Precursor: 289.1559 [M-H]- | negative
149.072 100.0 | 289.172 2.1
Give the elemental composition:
C16H22N2O3
Putative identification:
1-{[(4-ethylpyridin-2-yl)formamido]methyl}cyclohexane-1-carboxylic acid
Connectivity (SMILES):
CCc1ccnc(C(=O)NCC2(C(=O)O)CCCCC2)c1
Instrument:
Bruker timsTOF Pro 2
Which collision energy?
40 eV
CCS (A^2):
179.1
